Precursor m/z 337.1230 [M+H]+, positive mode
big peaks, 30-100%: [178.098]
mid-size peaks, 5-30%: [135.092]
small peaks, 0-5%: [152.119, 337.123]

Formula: C16H18ClFN4O
Precursor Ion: C16H19ClFN4O+
Fragments: 178.098 C9H12N3O+, 135.092 C8H11N2+
Smiles: c1c(Cl)ccc(CNC(=O)N2CCC(c3ccn[nH]3)CC2)c1F
Instrument: Bruker timsTOF Pro 2
Collision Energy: 20 eV
Ccs: 167.9
